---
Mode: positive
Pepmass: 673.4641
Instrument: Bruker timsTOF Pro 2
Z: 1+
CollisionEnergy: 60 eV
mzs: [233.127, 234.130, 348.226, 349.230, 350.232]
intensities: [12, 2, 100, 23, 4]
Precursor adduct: [2M+Na]+. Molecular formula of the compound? C17H31N3O3. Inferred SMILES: CC1(C)CN(C(=O)NCCNC(=O)CC2CCCCC2)CCO1. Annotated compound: 2-cyclohexyl-N-{2-[(2,2-dimethylmorpholine-4-carbonyl)amino]ethyl}acetamide.
